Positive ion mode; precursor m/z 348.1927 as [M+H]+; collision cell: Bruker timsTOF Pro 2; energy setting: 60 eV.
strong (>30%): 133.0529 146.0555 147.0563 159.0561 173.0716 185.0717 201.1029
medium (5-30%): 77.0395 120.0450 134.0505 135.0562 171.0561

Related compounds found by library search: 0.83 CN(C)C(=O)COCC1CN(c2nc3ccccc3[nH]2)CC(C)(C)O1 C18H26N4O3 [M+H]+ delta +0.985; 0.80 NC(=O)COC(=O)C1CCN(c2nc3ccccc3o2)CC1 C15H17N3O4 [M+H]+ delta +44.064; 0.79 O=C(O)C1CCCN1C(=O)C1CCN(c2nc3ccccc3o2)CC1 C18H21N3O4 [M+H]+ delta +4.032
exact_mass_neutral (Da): 347.1845
Formula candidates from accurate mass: C18H25N3O4 (+2.6 ppm), C18H25F4NO (-5.2 ppm), C13H25F4N3O3 (+6.4 ppm); 35 CHNOPSFCl formulas within 10 ppm
Elemental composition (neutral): C18H25N3O4
Assign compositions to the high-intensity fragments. 201.1029 C12H13N2O+; 185.0717 C11H9N2O+; 173.0716 C10H9N2O+; 171.0561 C10H7N2O+; 159.0561 C9H7N2O+; 147.0563 C8H7N2O+; 135.0562 C7H7N2O+; 120.0450 C7H6NO+
Predicted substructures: amide; benzene ring; morpholine
Which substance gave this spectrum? 2-{[4-(1,3-benzoxazol-2-yl)-6,6-dimethylmorpholin-2-yl]methoxy}-N,N-dimethylacetamide
Molecular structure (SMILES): N(C)(C)C(=O)COCC1CN(c2nc3ccccc3o2)CC(C)(C)O1
